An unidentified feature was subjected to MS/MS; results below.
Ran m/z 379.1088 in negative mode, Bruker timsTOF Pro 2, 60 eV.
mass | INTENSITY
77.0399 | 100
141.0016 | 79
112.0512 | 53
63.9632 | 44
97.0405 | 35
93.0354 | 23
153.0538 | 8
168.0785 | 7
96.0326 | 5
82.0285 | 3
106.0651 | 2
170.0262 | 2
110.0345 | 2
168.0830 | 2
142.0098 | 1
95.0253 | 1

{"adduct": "[M-H]-", "formula": "C16H20N4O5S", "smiles": "Cc1cc(NC(=O)CN(C)C(=O)CN(C)S(=O)(=O)c2ccccc2)no1"}
